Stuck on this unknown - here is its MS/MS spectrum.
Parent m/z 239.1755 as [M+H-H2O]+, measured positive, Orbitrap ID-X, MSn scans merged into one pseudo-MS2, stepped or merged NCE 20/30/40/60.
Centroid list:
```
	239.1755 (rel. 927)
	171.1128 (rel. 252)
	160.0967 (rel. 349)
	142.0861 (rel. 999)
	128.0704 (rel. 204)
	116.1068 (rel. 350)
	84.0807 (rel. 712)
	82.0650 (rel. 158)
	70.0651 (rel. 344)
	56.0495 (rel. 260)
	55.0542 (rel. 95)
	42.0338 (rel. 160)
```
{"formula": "C13H24N2O3", "smiles": "COC1CCCN(C(=O)NCCC2(O)CCC2)C1"}
